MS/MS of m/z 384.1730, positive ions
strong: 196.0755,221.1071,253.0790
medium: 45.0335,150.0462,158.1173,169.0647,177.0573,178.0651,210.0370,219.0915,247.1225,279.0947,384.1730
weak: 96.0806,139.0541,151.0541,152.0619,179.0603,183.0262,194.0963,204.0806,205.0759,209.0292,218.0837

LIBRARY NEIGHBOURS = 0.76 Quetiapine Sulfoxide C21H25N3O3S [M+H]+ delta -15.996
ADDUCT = [M+H]+
FORMULA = C21H25N3O2S
CLASS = Benzothiazepines / Dibenzothiazepines
SMILES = OCCOCCN1CCN(C2=Nc3ccccc3Sc3ccccc32)CC1
NAME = quetiapine
INSTRUMENT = Orbitrap ID-X, MSn scans merged into one pseudo-MS2
COLLISION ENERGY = stepped or merged NCE 20/30/40/60
